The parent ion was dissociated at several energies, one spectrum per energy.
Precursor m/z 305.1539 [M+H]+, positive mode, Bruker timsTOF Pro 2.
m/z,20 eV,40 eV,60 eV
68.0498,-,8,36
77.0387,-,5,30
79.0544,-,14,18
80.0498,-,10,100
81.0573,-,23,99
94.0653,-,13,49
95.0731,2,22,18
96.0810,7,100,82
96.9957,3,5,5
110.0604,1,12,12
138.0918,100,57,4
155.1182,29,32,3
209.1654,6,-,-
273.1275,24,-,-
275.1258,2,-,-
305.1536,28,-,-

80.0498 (C5H6N+) becomes the base peak at high energy, while 138.0918 (C8H12NO+) holds that role at low energy.
Molecular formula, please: C13H24N2O4S
Proposed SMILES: CCC(CS(=O)(=O)NC(C)Cc1c(C)noc1C)OC
Identify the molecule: N-[1-(3,5-dimethyl-1,2-oxazol-4-yl)propan-2-yl]-2-methoxybutane-1-sulfonamide
